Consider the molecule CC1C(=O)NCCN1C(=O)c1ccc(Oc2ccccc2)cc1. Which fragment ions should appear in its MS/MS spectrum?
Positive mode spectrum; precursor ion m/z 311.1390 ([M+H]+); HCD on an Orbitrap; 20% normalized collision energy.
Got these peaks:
135.0440:3 197.0598:49[C13H9O2+] 240.1020:100[C15H14NO2+] 265.1337:2[C17H17N2O+] 283.1444:52[C17H19N2O2+] 311.1391:29[C18H19N2O3+]
